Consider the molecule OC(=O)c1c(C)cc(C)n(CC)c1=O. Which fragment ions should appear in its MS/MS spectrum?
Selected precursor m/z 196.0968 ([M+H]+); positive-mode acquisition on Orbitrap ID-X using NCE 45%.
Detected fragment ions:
#peak_mz	Height	label
42.0339	48
53.0386	50
94.0651	554	C6H8N+
106.0652	35	C7H8N+
150.0550	683	C8H8NO2+
168.0656	1000	C8H10NO3+
178.0864	226	C10H12NO2+
196.0970	74	C10H14NO3+
